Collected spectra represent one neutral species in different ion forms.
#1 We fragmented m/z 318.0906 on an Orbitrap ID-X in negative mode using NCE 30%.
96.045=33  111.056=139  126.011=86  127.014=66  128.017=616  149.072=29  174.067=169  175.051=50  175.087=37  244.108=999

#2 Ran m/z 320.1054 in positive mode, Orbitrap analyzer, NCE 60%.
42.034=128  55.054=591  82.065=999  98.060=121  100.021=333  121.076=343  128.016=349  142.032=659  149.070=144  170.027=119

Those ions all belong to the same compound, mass 319.0979 from 318.0906 as [M-H]-; 319.0981 from 320.1054 as [M+H]+.
Determine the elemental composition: C15H17N3O3S. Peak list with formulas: from the [M-H]- precursor, 175.087 C10H11N2O-, 175.051 C9H7N2O2-, 128.017 C5H6NOS-, 96.045 C5H6NO-. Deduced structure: CC(=O)Nc1ccc(NC(=O)CSc2nc(C)c(C)o2)cc1.
